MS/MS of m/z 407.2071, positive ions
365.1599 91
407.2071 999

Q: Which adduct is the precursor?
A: [M+H]+
Q: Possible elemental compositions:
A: C19H31FO8 (-1.2 ppm), C23H26N4O3 (-1.6 ppm), C22H34Cl2F2 (-1.8 ppm), C16H32ClN6O2P (-3.6 ppm), C15H33ClF2N4O2S (+4.3 ppm); 52 CHNOPSFCl formulas within 5 ppm
Q: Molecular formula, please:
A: C23H26N4O3
Q: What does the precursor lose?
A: C3H6 (propene) to 365.1599
Q: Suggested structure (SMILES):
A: CC1CCN(C(=O)c2cc(-c3ccc4c(c3)OCCO4)nc3c2cnn3C(C)C)C1
Q: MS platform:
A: Orbitrap ID-X
Q: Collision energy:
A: 20% (normalized)
